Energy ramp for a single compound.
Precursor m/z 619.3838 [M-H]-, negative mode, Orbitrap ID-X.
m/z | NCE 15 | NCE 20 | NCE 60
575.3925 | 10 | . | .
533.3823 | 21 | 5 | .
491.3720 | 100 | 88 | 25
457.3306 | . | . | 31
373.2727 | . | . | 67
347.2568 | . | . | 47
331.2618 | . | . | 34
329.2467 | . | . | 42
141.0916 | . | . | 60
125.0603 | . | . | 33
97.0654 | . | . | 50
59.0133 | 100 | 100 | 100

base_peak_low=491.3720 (C30H51O5-); base_peak_high=59.0133 (C2H3O2-)
- Label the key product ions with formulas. 533.3823 C32H53O6-; 491.3720 C30H51O5-; 457.3306 C29H45O4-; 373.2727 C24H37O3-; 347.2568 C22H35O3-; 331.2618 C22H35O2-; 329.2467 C22H33O2-; 141.0916 C8H13O2-
- Which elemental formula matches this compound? C35H56O9
- Any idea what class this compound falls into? Lipids and lipid-like molecules > Prenol lipids > Triterpenoids
- Pathway/superclass/class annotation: Terpenoids / Triterpenoids
- Which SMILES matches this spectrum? C1CC2C(C)(C)C(OC(=O)CC(=O)O)CCC2(C)C2CC(OC(C)=O)C3C(C)(CCC3(O)C(C)(O)CCC(O)C(=C)C)C12C
